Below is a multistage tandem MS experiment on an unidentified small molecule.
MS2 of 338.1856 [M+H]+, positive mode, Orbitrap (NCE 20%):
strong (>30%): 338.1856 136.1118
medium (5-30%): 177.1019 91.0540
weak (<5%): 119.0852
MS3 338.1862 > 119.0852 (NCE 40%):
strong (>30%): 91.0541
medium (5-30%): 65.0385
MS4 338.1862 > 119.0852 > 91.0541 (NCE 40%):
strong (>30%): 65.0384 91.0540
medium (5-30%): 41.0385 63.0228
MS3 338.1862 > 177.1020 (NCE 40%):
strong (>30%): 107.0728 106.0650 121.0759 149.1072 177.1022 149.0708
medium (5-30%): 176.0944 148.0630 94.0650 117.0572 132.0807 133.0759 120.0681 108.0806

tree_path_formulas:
C20H24N3O2+ -(C11H13N3O2)-> C9H11+ -(C2H4)-> C7H7+
C20H24N3O2+ -(C10H11NO)-> C10H13N2O+
FORMULA: C20H23N3O2
SMILES: CCN1C(=O)Cc2cc(NC(=O)NCCCc3ccccc3)ccc21
